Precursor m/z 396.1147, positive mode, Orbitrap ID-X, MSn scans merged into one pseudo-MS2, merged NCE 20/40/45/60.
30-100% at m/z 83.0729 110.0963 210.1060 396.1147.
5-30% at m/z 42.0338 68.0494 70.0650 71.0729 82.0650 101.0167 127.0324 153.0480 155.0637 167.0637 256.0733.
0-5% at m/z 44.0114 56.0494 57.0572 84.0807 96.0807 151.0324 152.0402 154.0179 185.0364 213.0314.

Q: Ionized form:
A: [M+H]+
Q: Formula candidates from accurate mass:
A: C18H22ClN3O3S (+1.0 ppm), C24H14FN3O2 (+1.1 ppm), C15H23ClFN3O4S (-1.9 ppm), C19H15ClFN7 (+3.2 ppm); 85 CHNOPSFCl formulas within 5 ppm
Q: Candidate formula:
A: C18H22ClN3O3S
Q: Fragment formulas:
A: 210.1060 C10H16N3S+, 110.0963 C7H12N+, 83.0729 C5H9N+
Q: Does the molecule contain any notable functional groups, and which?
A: ester; methoxy; tertiary amine; benzene ring; piperidine; aryl chloride
Q: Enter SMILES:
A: COC(=O)c1ccc(OCCN2CCCC(c3nnc(C)s3)C2)c(Cl)c1
